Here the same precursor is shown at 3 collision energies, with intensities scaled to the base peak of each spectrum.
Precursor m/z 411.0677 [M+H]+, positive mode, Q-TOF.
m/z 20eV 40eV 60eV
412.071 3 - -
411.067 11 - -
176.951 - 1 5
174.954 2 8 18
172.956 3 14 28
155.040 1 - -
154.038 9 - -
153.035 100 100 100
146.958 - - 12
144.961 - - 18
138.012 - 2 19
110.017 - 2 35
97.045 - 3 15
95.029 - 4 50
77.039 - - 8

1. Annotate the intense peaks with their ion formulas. 153.035 C8H6FO2+, 97.045 C6H6F+, 95.029 C6H4F+
2. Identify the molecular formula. C19H17Cl2FN2O3
3. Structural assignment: COc1ccc(F)cc1C(=O)N1CCN(C(=O)c2ccc(Cl)cc2Cl)CC1
